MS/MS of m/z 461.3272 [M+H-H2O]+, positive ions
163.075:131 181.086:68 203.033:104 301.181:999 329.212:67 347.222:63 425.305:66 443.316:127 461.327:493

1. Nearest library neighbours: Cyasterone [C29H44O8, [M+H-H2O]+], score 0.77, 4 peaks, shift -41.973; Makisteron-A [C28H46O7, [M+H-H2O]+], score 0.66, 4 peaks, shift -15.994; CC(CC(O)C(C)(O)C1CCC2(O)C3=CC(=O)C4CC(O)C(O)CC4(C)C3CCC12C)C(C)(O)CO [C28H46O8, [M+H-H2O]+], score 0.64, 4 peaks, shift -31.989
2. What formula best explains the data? C28H46O6
3. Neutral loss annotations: H2O (water) to 443.316
4. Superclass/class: Steroids and steroid derivatives / Bile acids, alcohols and derivatives
5. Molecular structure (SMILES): CC(C)C(C)CC(O)C(C)(O)C1CCC2(O)C3=CC(=O)C4CC(O)C(O)CC4(C)C3CCC12C
6. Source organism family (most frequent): Polyporaceae
7. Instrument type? Orbitrap ID-X
8. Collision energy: NCE 20
